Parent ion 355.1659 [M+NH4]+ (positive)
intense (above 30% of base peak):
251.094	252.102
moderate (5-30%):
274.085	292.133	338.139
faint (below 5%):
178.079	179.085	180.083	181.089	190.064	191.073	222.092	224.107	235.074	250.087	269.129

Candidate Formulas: C20H19NO4 (+2.0 ppm), C21H15N5 (-2.0 ppm), C18H16FN5O (-5.4 ppm), C15H25F2NOS2 (-7.4 ppm); 55 CHNOPSFCl formulas within 10 ppm
Formula: C20H19NO4
Smiles: Cc1ccc(-c2cc3c(cc2OC(C)(C)C(=O)O)OCC3)cc1C#N
Instrument: Bruker timsTOF Pro 2
Collision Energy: 20/40/60 eV combined
Ccs: 186.9
